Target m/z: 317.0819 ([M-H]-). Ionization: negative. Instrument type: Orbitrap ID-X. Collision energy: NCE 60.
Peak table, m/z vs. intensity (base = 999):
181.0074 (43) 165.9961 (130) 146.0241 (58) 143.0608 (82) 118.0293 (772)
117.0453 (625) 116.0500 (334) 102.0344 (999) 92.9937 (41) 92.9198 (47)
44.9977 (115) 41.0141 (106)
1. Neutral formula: C13H14N6O2S
2. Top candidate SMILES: N#Cc1ccc(S(=O)(=O)NC2CCc3nnnn3CC2)cc1
3. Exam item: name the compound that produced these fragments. 4-cyano-N-{5H,6H,7H,8H,9H-[1,2,3,4]tetrazolo[1,5-a]azepin-7-yl}benzene-1-sulfonamide
